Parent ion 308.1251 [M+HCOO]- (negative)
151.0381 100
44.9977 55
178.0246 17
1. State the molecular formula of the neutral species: C13H17N3O3
2. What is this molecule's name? 5-[(1S)-2,2-dimethylcyclopropaneamido]-2-methoxypyridine-3-carboxamide
3. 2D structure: COc1ncc(NC(=O)C2CC2(C)C)cc1C(N)=O
4. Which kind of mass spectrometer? Orbitrap ID-X
5. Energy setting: NCE 60%
